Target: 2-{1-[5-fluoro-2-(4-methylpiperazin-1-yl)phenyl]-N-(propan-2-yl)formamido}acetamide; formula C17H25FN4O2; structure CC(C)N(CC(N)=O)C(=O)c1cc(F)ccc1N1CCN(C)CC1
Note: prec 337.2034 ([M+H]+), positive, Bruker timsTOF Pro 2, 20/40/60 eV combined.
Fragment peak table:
337.204 [100] | 221.109 [72] | 86.060 [54] | 178.067 [34] | 203.098 [26] | 135.049 [17] | 164.051 [16] | 150.072 [15] | 162.072 [13] | 192.083 [10] | 148.056 [9] | 164.087 [8]
